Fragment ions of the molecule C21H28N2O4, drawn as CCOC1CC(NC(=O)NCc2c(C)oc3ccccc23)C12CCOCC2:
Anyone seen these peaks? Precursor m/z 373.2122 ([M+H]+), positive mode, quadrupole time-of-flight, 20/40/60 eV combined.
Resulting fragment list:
#m/z	intensity	Ion
77.039	42	C6H5+
91.055	72	C7H7+
93.071	75	C7H9+
95.086	48	C7H11+
105.071	41	C8H9+
115.055	83	C9H7+
117.070	39	C9H9+
123.081	117	C8H11O+
140.108	47	C8H14NO+
145.065	999	C10H9O+
166.087	39	C9H12NO2+
186.149	104	C10H20NO2+
212.129	373	C11H18NO3+
229.155	123	C11H21N2O3+
